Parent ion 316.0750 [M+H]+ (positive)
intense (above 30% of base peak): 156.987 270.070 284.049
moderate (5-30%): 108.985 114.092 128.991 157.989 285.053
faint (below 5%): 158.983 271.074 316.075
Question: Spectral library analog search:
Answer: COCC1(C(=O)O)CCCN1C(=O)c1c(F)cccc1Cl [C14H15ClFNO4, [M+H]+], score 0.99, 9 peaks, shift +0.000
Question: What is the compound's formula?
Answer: C14H15ClFNO4
Question: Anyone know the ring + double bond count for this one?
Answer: 7
Question: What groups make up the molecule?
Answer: carboxylic acid; amide; methoxy; benzene ring; pyrrolidine; aryl fluoride; aryl chloride
Question: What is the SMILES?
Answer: COCC1(C(=O)O)CCCN1C(=O)c1ccc(Cl)cc1F
Question: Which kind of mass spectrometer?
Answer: Bruker timsTOF Pro 2
Question: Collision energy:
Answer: stepped 20/40/60 eV
Question: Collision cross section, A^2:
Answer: 163.8
